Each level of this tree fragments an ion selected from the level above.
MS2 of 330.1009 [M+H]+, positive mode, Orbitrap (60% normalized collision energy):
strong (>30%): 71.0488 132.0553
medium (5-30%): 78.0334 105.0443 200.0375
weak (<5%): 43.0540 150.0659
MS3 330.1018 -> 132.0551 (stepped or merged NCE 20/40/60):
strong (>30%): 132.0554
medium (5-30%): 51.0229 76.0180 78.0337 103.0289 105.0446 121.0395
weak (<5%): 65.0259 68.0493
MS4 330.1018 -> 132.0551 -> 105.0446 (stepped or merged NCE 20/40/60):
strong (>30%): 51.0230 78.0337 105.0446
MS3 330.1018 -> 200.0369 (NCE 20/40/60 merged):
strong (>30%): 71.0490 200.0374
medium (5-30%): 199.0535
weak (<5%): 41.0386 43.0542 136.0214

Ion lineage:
C15H16N5O2S+ -(C8H10N2O2S)-> C7H6N3+ -(CHN)-> C6H5N2+
formula: C15H15N5O2S
smiles: O=C(NCc1nc2ncccc2[nH]1)c1csc(C2CCCO2)n1
